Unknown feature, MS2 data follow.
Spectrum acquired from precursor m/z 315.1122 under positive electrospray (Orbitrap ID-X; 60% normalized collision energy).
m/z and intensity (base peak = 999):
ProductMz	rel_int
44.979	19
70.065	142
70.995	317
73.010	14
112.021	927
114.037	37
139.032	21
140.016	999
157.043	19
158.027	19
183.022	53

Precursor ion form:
[M+H]+
Candidate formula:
C12H18N4O4S
Write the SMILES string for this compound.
Cc1nc(C)c(C(=O)NC(CCCNC(N)=O)C(=O)O)s1
